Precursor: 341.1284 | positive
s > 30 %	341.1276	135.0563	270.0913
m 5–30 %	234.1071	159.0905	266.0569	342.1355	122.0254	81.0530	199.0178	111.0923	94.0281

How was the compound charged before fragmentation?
[M+H]+
Formula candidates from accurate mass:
C14H20N4O4S (+1.8 ppm), C10H19F2N6O3P (-3.8 ppm), C9H21ClN8O2S (+4.3 ppm), C15H13FN8O (+4.4 ppm), C11H21F5N2O2S (-9.6 ppm); 70 CHNOPSFCl formulas within 10 ppm
Top-ranked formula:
C14H20N4O4S
Which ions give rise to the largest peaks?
270.0913 C11H16N3O3S+; 199.0178 C7H7N2O3S+; 159.0905 C10H11N2+; 135.0563 C7H7N2O+; 111.0923 C6H11N2+
How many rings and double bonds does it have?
7
Structure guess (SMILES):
CNS(=O)(=O)c1ccc(C(=O)N2CC3OCCN(C)C3C2)cn1
Name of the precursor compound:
N-methyl-5-{4-methyl-octahydropyrrolo[3,4-b][1,4]oxazine-6-carbonyl}pyridine-2-sulfonamide
MS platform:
Bruker timsTOF Pro 2
Energy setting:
20/40/60 eV combined
CCS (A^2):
211.1
